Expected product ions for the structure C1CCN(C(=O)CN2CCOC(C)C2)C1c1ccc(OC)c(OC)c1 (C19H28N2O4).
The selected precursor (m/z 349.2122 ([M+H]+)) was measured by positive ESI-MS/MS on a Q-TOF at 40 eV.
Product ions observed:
>30% at m/z 114.092.
5-30% at m/z 84.081, 126.128.
<5% at m/z 70.065, 96.081.
CCS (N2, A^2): 186.1
